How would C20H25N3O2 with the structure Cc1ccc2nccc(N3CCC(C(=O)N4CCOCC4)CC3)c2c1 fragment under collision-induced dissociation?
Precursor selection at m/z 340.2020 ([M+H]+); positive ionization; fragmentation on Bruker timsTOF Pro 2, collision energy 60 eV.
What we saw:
MAJOR: m/z 70.0289 [C3H4NO+] / 171.0924 [C11H11N2+] / 182.1184 [C10H16NO2+] / 225.1394 [C15H17N2+]
MODERATE: m/z 114.0552 [C5H8NO2+] / 143.0735 [C10H9N+] / 144.0810 [C10H10N+] / 156.0687 [C10H8N2+] / 157.0894 / 183.0927 [C12H11N2+] / 185.1076 [C12H13N2+]
